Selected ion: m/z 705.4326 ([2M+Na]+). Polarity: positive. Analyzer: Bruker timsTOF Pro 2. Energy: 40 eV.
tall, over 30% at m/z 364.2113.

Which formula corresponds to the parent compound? C19H27N5O
